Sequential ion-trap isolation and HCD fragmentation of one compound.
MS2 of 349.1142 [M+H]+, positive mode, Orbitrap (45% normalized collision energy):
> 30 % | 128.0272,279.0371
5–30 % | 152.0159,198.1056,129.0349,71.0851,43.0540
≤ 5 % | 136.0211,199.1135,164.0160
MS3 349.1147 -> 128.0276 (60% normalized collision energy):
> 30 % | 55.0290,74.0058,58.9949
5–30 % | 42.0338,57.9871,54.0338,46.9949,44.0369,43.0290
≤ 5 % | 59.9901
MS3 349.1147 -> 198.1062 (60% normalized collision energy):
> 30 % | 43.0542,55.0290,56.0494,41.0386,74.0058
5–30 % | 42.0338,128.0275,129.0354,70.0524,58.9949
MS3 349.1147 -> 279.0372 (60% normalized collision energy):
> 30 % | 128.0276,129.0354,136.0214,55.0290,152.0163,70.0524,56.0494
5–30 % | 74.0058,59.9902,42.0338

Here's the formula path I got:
C16H21N4OS2+ -(C12H15NOS)-> C4H6N3S+
C16H21N4OS2+ -(C7H5NOS)-> C9H16N3S+
C16H21N4OS2+ -(C5H10)-> C11H11N4OS2+
FORMULA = C16H20N4OS2
SMILES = n1nc(Cn2c(=O)sc3ccccc32)n(C)c1SCCC(C)C
